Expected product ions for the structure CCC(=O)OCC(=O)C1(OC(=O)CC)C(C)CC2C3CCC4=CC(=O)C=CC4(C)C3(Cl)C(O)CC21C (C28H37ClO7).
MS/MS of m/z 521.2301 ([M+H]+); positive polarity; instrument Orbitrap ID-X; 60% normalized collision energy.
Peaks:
57.0333	999
147.0802	278
121.0645	229
135.0801	201
171.0802	164
157.0643	135
185.0959	128
107.0852	125
221.0957	114
263.1426	111
159.0803	109
119.0853	108
